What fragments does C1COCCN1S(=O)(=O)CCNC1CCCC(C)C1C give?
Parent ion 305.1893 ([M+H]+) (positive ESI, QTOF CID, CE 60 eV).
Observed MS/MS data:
intense [> 30 %] at m/z 69.070 [C5H9+], 88.076 [C4H10NO+].
moderate [5–30 %] at m/z 70.066 [C4H8N+], 86.061 [C4H8NO+], 87.068 [C4H9NO+].
faint [≤ 5 %] at m/z 67.055 [C5H7+], 111.118 [C8H15+].
CCS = 173.5
